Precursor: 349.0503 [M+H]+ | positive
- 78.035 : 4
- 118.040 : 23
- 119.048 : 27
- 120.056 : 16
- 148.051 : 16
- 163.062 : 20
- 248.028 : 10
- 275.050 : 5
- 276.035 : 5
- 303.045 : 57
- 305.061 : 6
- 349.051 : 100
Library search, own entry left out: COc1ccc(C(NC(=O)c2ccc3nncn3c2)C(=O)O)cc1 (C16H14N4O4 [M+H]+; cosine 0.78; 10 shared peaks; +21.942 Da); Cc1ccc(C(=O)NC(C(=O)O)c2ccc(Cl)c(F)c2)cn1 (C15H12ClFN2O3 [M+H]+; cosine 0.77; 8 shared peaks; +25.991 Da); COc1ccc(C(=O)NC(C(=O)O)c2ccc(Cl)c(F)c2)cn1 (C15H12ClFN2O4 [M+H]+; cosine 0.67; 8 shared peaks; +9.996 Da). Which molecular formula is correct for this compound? C15H10ClFN4O3. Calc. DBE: 12. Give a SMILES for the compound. C(NC(=O)c1ccc2nncn2c1)(C(=O)O)c1ccc(Cl)c(F)c1. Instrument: Bruker timsTOF Pro 2. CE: stepped 20/40/60 eV. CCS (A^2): 187.8.
